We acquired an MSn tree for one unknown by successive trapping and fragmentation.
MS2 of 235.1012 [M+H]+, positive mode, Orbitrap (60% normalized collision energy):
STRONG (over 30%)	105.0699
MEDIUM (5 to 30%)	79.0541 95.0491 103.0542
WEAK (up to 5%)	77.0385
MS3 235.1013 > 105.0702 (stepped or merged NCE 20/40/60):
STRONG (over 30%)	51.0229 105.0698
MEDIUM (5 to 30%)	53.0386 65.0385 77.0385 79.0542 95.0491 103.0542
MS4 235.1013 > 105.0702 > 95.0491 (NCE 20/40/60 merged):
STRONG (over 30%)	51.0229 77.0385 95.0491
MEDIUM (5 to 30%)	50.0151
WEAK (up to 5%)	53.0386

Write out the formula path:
C11H15N4S+ -(C3H6N4S)-> C8H9+
Q: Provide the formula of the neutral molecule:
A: C11H14N4S
Q: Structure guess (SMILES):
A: C(Nc1nc(SC)n[nH]1)c1cccc(C)c1
